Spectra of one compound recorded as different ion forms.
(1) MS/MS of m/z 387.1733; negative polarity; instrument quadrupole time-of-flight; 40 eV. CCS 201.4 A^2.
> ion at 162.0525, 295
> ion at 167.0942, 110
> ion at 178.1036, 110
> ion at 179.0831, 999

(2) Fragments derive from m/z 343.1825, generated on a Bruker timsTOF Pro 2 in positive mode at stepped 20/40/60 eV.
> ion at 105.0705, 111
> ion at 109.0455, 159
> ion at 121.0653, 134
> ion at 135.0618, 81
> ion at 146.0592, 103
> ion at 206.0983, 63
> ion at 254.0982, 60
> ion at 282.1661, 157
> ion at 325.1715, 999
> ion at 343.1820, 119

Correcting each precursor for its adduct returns 342.1751 from 387.1733 as [M+HCOO]-; 342.1752 from 343.1825 as [M+H]+.
1. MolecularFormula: C20H23FN2O2
2. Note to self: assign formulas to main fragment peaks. from the [M+H]+ precursor, 325.1715 C20H22FN2O+, 146.0592 C9H8NO+, 135.0618 C9H8F+, 121.0653 C8H9O+, 109.0455 C7H6F+
3. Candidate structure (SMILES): O=C(NCc1cccc(CO)c1)N1CCCC1Cc1ccc(F)cc1
